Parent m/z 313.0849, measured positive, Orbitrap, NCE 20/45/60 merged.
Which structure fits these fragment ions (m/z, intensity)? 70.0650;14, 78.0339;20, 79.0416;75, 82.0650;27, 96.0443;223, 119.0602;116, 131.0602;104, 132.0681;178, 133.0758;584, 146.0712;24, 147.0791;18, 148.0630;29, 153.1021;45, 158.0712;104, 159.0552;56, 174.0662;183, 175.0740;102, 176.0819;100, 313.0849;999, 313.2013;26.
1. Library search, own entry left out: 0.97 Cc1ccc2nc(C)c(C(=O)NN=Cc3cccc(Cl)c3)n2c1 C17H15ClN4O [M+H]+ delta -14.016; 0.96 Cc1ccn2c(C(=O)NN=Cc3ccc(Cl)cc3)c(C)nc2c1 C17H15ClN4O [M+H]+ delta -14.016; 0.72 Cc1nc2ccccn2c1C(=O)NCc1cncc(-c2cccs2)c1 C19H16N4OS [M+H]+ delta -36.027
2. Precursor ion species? [M+H]+
3. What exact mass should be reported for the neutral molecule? 312.0778
4. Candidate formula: C16H13ClN4O
5. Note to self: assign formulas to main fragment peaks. 174.0662 C9H8N3O+, 133.0758 C8H9N2+, 132.0681 C8H8N2+
6. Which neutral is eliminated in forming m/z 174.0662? C7H6ClN
7. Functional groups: amide; benzene ring; pyridine; imidazole; aryl chloride
8. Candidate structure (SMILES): C(=NNC(=O)c1c(C)nc2ccccn12)c1ccccc1Cl
